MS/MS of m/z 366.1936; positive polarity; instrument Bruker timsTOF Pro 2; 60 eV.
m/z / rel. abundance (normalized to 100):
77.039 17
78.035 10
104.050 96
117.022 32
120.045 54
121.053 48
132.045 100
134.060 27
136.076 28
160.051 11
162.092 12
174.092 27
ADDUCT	[M+H]+
FORMULA	C20H23N5O2
NAME	N-[1-(2-methoxyphenyl)piperidin-4-yl]-1-methyl-1H-1,2,3-benzotriazole-5-carboxamide
SMILES	COc1ccccc1N1CCC(NC(=O)c2ccc3c(c2)nnn3C)CC1
